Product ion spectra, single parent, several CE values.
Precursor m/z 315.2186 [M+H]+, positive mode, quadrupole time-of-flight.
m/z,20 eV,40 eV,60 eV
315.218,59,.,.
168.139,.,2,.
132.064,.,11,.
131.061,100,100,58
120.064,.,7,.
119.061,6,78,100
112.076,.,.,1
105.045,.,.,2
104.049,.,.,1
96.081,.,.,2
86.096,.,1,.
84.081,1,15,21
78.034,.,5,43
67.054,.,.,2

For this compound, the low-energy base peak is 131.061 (C8H7N2+) and the high-energy base peak is 119.061 (C7H7N2+).
Q: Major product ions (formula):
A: 131.061 C8H7N2+, 119.061 C7H7N2+, 84.081 C5H10N+
Q: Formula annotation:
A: C18H26N4O
Q: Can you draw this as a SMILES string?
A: CC(C)CNC(=O)C1(NCc2cnc3ccccn23)CCCC1
